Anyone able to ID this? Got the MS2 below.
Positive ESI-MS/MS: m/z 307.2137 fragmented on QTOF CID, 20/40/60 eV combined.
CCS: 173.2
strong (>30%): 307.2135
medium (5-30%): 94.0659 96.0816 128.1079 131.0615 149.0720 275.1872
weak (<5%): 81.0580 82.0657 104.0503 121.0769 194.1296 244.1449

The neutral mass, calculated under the [M+H]+ assumption, is 307.2137 - 1.0073 = 306.2064 Da.
Accurate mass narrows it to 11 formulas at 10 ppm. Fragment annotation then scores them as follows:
C13H27FN4O3 -1.0 ppm, 47%
C16H26N4O2 +2.8 ppm, 98%
C9H23FN10O +7.8 ppm, 67%
Of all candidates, C16H26N4O2 explains the product ions best (+2.8 ppm, RDBE 6).
Peak-by-peak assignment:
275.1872 C15H23N4O+, loss of methanol (CH4O)
149.0720 C8H9N2O+, loss of C8H18N2O
128.1079 C7H14NO+, loss of C9H13N3O
96.0816 C6H10N+, loss of C10H17N3O2
94.0659 C6H8N+, loss of C10H19N3O2
Suggested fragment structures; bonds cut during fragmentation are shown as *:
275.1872 *C1CC(CN(C)C(=O)c2cncnc2C(C)C)N(C)C1
149.0720 *C(=O)c1cncnc1C(C)C
128.1079 *CC1CC(OC)CN1C
96.0816 *CC1CC(*)CN1C
Solution: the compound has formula C16H26N4O2 and SMILES COC1CC(CN(C)C(=O)c2cncnc2C(C)C)N(C)C1.
